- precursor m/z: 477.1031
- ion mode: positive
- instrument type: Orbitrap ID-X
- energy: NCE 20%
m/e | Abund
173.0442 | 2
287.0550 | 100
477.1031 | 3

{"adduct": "[M+H]+", "formula": "C22H20O12", "class": "Flavonoids", "smiles": "COC(=O)C1OC(Oc2cc3oc(-c4ccc(O)cc4)cc(=O)c3c(O)c2O)C(O)C(O)C1O", "name": "Scutellarin methylester"}
